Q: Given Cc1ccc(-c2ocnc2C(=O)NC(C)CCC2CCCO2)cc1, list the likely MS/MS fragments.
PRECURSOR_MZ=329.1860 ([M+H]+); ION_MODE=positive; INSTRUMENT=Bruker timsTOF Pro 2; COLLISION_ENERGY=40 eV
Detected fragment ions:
Dominant (> 30 %):
186.056 [C11H8NO2+] 158.061 [C10H8NO+]
Intermediate (5–30 %):
130.065 [C9H8N+] 71.049 [C4H7O+] 119.050 109.102 [C8H13+] 67.054 [C5H7+]
